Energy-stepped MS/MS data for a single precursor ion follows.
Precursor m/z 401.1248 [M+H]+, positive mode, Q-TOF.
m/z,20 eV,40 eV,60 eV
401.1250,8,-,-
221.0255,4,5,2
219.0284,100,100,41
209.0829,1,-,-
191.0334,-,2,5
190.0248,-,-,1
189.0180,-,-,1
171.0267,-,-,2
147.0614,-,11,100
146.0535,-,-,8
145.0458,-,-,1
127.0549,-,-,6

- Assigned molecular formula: C20H18F2N4OS
- Candidate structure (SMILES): Cc1cc(C(=O)N2CCN(c3ncc(F)cn3)CC2)sc1-c1ccc(F)cc1
- So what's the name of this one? 5-fluoro-2-{4-[5-(4-fluorophenyl)-4-methylthiophene-2-carbonyl]piperazin-1-yl}pyrimidine
